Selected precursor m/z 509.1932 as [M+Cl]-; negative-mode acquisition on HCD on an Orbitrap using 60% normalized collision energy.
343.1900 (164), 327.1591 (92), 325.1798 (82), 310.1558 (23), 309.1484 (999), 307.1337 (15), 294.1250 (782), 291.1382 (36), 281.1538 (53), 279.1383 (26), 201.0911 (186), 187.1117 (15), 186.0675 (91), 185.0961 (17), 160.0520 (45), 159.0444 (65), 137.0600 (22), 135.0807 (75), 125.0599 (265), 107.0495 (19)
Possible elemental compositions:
C27H35FO4S (-0.4 ppm), C21H35ClN4O6 (-1.5 ppm), C26H34O8 (-3.3 ppm); 102 CHNOPSFCl formulas within 5 ppm
Which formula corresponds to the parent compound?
C26H34O8
Structural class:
Steroids and steroid derivatives / Pregnane steroids
Chemical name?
Methylprednisolone hemisuccinate
Structure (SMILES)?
CC1CC2C(C(O)CC3(C)C2CCC3(O)C(=O)COC(=O)CCC(=O)O)C2(C)C=CC(=O)C=C12
